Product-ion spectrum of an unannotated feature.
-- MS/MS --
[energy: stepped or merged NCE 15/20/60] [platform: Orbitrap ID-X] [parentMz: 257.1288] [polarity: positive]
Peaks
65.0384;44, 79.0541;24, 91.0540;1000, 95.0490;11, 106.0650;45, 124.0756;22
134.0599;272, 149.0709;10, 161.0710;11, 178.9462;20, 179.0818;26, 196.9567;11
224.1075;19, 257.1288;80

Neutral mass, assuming [M+H]+: 257.1288 - 1.0073 = 256.1215 Da.
Filtering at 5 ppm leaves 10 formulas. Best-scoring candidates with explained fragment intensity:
C6H18FN6O2P +0.9 ppm, 93%
C15H16N2O2 +1.4 ppm, 97%
C12H17FN2O3 -3.1 ppm, 97%
Result: C15H16N2O2 (+1.4 ppm, RDBE 9). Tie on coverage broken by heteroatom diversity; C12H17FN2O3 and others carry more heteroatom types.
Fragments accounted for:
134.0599 C8H8NO+, loss of C7H9NO
106.0650 C7H8N+, loss of C8H9NO2
91.0540 C7H7+, loss of C8H10N2O2; benzyl/tropylium
What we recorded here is TH34, with formula C15H16N2O2 and SMILES Cc1ccc(C(=O)NO)cc1NCc1ccccc1.
What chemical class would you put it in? Phenylmethylamines
